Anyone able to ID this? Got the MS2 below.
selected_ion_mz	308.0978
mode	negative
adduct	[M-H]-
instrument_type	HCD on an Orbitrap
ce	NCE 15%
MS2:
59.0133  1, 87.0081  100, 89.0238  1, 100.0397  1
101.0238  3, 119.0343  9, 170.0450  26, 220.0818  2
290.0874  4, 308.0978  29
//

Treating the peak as [M-H]- leaves a neutral of 308.0978 + 1.0073 = 309.1051 Da.
Only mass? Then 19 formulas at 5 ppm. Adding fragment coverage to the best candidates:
C12H20FNO5S +1.5 ppm, 96%
C11H19NO9 -2.9 ppm, 100%
C7H15F4N5O4 -3.0 ppm, 83%
Given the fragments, C11H19NO9 is the most plausible formula (-2.9 ppm; RDBE 3).
Consistent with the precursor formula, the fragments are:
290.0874 C11H16NO8-, loss of water (H2O)
170.0450 C7H8NO4-, loss of C4H10O5
119.0343 C4H7O4-, loss of C7H11NO5
87.0081 C3H3O3-, loss of C8H15NO6
Assign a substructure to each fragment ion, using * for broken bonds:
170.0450 *C1OC(*)(O)CC(O)C1NC(C)=O
87.0081 *CC(*)(O)C(=O)O
Which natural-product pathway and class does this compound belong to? Carbohydrates / Aminosugars and aminoglycosides / Aminosugars
This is N-acetylneuraminic acid (C11H19NO9): CC(=O)NC1C(O)CC(O)(C(=O)O)OC1C(O)C(O)CO
